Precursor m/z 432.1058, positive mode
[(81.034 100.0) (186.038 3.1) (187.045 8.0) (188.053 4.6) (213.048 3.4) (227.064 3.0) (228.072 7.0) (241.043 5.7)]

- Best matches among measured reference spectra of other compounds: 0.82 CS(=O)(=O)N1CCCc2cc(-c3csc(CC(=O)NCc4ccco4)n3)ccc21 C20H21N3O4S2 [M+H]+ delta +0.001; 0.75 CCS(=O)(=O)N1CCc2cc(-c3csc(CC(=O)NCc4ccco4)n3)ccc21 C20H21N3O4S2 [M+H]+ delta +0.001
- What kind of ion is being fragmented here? [M+H]+
- Possible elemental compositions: C20H21N3O4S2 (+2.7 ppm), C16H23FN5O2PS2 (-6.9 ppm), C16H15FN9O3P (-7.9 ppm); 247 CHNOPSFCl formulas within 10 ppm
- Which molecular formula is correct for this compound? C20H21N3O4S2
- For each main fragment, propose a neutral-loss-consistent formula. 241.043 C13H9N2OS+; 213.048 C12H9N2S+; 188.053 C11H10NS+; 186.038 C11H8NS+; 81.034 C5H5O+
- Canonical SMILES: CC1Cc2cc(-c3csc(CC(=O)NCc4ccco4)n3)ccc2N1S(C)(=O)=O
- MS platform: Bruker timsTOF Pro 2
- CE: 60 eV
- CCS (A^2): 212.1
